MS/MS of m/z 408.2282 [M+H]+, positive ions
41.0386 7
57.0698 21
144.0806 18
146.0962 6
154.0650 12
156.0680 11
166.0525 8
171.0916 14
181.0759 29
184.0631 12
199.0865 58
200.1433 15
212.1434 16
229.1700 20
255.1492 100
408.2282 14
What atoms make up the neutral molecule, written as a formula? C24H29N3O3
Annotate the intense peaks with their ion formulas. 255.1492 C16H19N2O+, 229.1700 C15H21N2+, 199.0865 C12H11N2O+, 181.0759 C12H9N2+, 57.0698 C4H9+
Key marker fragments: 57.0698 = butyl cation
Structure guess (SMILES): COc1ccc(OC)c(NC(=O)N2CCc3cn(CC(C)C)c4cccc(c34)C2)c1
MS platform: Orbitrap ID-X, MSn scans merged into one pseudo-MS2
Which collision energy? stepped or merged NCE 20/30/40/60
